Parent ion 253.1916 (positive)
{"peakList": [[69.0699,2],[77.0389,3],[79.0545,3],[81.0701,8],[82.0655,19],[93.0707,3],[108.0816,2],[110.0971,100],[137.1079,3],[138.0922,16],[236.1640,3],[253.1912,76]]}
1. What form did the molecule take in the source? [M+H]+
2. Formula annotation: C14H24N2O2
3. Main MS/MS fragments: 138.0922 C8H12NO+; 110.0971 C7H12N+; 82.0655 C5H8N+; 81.0701 C6H9+; 79.0545 C6H7+
4. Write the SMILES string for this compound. O=C(NC1CC(CCO)C1)C12CCCC1NCC2
5. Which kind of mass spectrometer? Bruker timsTOF Pro 2
6. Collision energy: stepped 20/40/60 eV
7. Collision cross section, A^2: 166.7
